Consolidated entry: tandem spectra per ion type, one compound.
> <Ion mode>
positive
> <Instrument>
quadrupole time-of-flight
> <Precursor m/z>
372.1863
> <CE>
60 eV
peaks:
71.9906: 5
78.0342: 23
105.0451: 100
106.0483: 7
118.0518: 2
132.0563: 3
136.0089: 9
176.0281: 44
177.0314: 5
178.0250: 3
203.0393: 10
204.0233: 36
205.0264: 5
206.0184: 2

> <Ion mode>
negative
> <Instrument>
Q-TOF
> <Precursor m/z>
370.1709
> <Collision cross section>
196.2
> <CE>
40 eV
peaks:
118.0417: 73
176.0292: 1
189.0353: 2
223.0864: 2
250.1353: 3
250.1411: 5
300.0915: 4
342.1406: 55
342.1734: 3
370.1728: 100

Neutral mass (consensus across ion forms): 371.1790 from 372.1863 as [M+H]+, 371.1782 from 370.1709 as [M-H]-
Q: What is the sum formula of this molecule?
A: C19H25N5OS
Q: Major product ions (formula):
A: from the [M+H]+ precursor, 204.0233 C9H6N3OS+; 203.0393 C9H7N4S+; 176.0281 C8H6N3S+; 105.0451 C6H5N2+; 78.0342 C5H4N+
Q: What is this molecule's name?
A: N-{4-[4-(cyclobutylmethyl)-1,4-diazepane-1-carbonyl]-1,3-thiazol-2-yl}pyridin-2-amine
Q: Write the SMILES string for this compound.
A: c1ccnc(Nc2nc(C(=O)N3CCCN(CC4CCC4)CC3)cs2)c1
